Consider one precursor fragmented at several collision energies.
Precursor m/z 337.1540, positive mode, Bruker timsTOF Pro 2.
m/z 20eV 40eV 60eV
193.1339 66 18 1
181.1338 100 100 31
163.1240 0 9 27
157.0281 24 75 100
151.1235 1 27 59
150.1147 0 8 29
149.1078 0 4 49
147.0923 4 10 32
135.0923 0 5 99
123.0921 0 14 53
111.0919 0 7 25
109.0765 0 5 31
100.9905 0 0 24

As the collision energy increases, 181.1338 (C10H17N2O+) gives way to 157.0281 (C5H6ClN4+) as the dominant ion.
Question: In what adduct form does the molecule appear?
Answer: [M+H]+
Question: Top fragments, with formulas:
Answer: 193.1339 C11H17N2O+, 181.1338 C10H17N2O+, 157.0281 C5H6ClN4+, 151.1235 C9H15N2+, 150.1147 C9H14N2+, 149.1078 C9H13N2+, 147.0923 C9H11N2+, 135.0923 C8H11N2+
Question: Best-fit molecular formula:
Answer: C15H21ClN6O
Question: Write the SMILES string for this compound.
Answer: Cc1nn(C)c(C)c1C1OCCC1CNc1ncnc(N)c1Cl
